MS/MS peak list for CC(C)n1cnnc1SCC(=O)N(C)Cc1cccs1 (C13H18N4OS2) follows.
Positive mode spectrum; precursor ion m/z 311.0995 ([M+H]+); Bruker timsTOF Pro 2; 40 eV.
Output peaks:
mz,intensity,formula
97.0111,100,C5H5S+
142.0076,25,C4H4N3OS+
114.0124,19,C3H4N3S+
184.0547,3,C7H10N3OS+
Ion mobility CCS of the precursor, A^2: 170.3
